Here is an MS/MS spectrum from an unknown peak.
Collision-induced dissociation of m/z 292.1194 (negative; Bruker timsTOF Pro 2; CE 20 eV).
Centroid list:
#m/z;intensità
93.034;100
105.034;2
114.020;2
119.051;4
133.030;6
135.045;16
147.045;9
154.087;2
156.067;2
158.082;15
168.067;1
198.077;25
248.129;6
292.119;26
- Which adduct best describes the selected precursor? [M-H]-
- Formula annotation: C15H19NO5
- 2D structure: C1CC(N(CC(=O)O)C(=O)COc2ccccc2)CCO1
- Substance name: 2-[N-(oxan-4-yl)-2-phenoxyacetamido]acetic acid
